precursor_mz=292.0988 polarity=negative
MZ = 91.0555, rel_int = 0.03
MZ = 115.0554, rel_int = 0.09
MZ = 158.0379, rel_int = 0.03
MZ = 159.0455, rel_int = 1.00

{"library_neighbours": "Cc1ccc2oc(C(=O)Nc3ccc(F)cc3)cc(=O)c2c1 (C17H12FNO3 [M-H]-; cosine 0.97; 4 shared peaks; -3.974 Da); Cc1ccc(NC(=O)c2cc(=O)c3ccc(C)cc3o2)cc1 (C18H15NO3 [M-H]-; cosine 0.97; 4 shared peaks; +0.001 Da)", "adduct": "[M-H]-", "neutral_mass": "293.1052", "formula": "C18H15NO3", "smiles": "Cc1ccc(NC(=O)c2cc(=O)c3cc(C)ccc3o2)cc1", "instrument": "Bruker timsTOF Pro 2", "collision_energy": "40 eV", "ccs": "175.8"}
